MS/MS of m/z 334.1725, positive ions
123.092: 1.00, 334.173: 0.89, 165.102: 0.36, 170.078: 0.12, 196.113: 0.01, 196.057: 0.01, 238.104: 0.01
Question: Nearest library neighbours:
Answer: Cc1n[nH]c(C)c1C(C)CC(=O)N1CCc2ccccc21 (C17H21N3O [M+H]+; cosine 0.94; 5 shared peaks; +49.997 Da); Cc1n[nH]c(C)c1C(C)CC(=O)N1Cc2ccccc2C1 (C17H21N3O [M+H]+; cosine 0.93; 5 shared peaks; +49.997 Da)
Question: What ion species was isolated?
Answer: [M+H]+
Question: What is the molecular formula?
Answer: C18H21F2N3O
Question: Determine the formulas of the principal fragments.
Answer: 170.078 C9H10F2N+, 165.102 C9H13N2O+, 123.092 C7H11N2+
Question: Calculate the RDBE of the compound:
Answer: 9
Question: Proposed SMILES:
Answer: Cc1n[nH]c(C)c1C(C)CC(=O)N1CCc2c(F)ccc(F)c2C1
Question: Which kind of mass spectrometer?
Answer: Orbitrap ID-X
Question: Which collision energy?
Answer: 20% (normalized)
